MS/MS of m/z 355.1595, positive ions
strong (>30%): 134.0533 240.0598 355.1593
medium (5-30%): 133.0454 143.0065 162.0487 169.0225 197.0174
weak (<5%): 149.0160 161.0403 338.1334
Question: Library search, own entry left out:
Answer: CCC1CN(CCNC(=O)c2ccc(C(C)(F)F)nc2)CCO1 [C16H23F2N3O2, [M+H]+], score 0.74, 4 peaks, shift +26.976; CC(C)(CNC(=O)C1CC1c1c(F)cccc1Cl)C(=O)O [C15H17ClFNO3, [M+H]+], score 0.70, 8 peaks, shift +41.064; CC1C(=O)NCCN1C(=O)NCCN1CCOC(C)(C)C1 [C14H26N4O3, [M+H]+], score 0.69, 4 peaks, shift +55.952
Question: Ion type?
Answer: [M+H]+
Question: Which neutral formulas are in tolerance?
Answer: C18H24ClFN2O2 (+3.4 ppm), C12H19FN10S (+6.6 ppm), C13H24ClF5N2O (+7.0 ppm), C17H32Cl2OS (-8.1 ppm), C11H20F6N4O2 (+9.0 ppm); 67 CHNOPSFCl formulas within 10 ppm
Question: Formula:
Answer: C18H24ClFN2O2
Question: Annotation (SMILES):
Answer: CC1(C)COCCN1CCNC(=O)C1CC1c1c(F)cccc1Cl
Question: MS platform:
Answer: Bruker timsTOF Pro 2
Question: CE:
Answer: stepped 20/40/60 eV
Question: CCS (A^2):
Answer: 182.1
